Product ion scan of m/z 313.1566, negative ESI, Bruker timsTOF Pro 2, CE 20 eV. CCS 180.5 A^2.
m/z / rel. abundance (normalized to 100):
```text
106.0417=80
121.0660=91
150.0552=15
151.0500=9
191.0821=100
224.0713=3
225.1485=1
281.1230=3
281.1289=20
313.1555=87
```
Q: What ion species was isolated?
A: [M-H]-
Q: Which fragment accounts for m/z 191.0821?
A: C10H11N2O2-
Q: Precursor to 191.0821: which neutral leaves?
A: C8H10O
Q: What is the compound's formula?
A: C18H22N2O3
Q: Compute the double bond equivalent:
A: 9
Q: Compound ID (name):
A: N-[1-(2-methoxyphenyl)-2-methylpropan-2-yl]-1-methyl-6-oxo-1,6-dihydropyridine-3-carboxamide
Q: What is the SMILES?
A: COc1ccccc1CC(C)(C)NC(=O)c1ccc(=O)n(C)c1
